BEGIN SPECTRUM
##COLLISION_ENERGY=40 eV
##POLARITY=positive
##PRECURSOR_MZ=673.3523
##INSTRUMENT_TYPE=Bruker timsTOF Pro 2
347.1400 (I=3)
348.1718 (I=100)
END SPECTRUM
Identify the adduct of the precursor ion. [2M+Na]+
Best-fit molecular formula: C16H27N3O2S
MS2 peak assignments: 348.1718 C16H27N3NaO2S+
